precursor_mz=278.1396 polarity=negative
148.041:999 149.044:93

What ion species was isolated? [M-H]-
Formula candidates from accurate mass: C15H21NO4 (-0.7 ppm), C8H21N7O2S (-3.1 ppm), C13H26FNS2 (-7.9 ppm), C11H17N7O2 (+9.0 ppm); 14 CHNOPSFCl formulas within 10 ppm
What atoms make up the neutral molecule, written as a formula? C15H21NO4
Structural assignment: CCCC(=O)Nc1ccc(C)c(OC(C)C(=O)OC)c1
Instrument: Bruker timsTOF Pro 2
Which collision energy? 40 eV
CCS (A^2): 171.2
